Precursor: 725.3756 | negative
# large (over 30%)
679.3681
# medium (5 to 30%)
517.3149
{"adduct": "[M+HCOO]-", "formula": "C36H56O12", "fragments": "679.3681 C36H55O12-, 517.3149 C30H45O7-", "rdbe": "9", "class": "Terpene glycosides", "np_class": "Terpenoids; Triterpenoids; Ursane and Taraxastane triterpenoids", "groups": "carboxylic acid; ester; alcohol; glycoside", "smiles": "CC1CCC2(C(=O)OC3OC(CO)C(O)C(O)C3O)CCC3(C)C(=CCC4C5(C)CC(O)C(O)C(C)(C(=O)O)C5CCC43C)C2C1(C)O", "name": "Suavissimoside R1", "reported_from": "Rubus rigidus, Rubus ellipticus, Rubus coreanus, Rubus chingii", "instrument": "Orbitrap ID-X", "collision_energy": "NCE 20"}
